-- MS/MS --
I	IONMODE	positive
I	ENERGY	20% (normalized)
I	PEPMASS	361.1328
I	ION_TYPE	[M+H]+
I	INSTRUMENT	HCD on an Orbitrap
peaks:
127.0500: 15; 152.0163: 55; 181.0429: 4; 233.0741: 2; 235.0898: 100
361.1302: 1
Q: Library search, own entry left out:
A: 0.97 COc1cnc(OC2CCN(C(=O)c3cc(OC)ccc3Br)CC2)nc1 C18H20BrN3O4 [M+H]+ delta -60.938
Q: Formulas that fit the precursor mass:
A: C17H20N4O3S (-0.2 ppm), C16H22ClFN2O4 (+0.9 ppm), C18H13FN8 (+2.2 ppm), C15H27Cl2FO4 (-4.2 ppm); 47 CHNOPSFCl formulas within 5 ppm
Q: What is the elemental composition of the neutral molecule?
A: C17H20N4O3S
Q: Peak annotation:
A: 235.0898 C12H15N2OS+, 181.0429 C8H9N2OS+, 152.0163 C7H6NOS+, 127.0500 C5H7N2O2+
Q: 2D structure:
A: COc1cnc(OC2CCN(C(=O)c3cccnc3SC)CC2)nc1
Q: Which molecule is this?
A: 5-methoxy-2-({1-[2-(methylsulfanyl)pyridine-3-carbonyl]piperidin-4-yl}oxy)pyrimidine
